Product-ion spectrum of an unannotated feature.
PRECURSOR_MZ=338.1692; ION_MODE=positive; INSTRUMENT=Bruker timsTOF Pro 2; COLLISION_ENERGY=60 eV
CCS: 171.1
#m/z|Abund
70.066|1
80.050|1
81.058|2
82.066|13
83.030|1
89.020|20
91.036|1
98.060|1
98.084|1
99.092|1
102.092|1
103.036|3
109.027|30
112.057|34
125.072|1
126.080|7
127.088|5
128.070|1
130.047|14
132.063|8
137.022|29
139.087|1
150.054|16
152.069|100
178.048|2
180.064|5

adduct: [M+H]+
neutral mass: 337.1613
formula: C14H22F3N3O3
groups: amide, lactam, methoxy, tertiary amine, piperazine, pyrrolidine, trifluoromethyl
smiles: COCCN1CCN(C(=O)C2CN(C)CC2C(F)(F)F)CC1=O
